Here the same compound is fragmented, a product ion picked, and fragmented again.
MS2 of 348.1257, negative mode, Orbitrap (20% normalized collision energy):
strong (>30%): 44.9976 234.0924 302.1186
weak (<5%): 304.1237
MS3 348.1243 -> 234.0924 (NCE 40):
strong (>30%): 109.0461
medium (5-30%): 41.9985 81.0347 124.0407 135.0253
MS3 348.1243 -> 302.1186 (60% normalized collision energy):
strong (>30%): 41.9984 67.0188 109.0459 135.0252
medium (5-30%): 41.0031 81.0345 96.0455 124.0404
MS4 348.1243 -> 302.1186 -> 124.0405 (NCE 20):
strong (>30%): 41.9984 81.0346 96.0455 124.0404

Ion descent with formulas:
C18H19FNO5- -(C2H7FO4)-> C16H12NO-
C18H19FNO5- -(CH2O2)-> C17H17FNO3- -(C11H11FO)-> C6H6NO2-
adduct: [M+HCOO]-
formula: C17H18FNO3
smiles: c1cc(F)ccc1CC(=O)NCC(O)(c1ccco1)C1CC1
